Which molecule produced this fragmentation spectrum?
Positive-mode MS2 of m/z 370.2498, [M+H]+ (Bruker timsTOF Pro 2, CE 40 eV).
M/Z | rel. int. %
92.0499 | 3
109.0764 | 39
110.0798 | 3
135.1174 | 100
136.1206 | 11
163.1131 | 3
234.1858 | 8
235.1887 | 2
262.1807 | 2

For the [M+H]+ case the neutral comes to 370.2498 - 1.0073 = 369.2425 Da.
formula_candidates=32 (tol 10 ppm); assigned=C22H31N3O2; error=+2.4 ppm; rdbe=9
Which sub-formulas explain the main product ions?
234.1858 C15H24NO+, loss of C7H8N2O
163.1131 C11H15O+, loss of C11H17N3O
135.1174 C10H15+, loss of C12H17N3O2
109.0764 C6H9N2+, loss of C16H23NO2
Answer: C22H31N3O2, Cc1cccc(NC(=O)C(NC(=O)C23CC4CC(CC(C4)C2)C3)C(C)C)n1
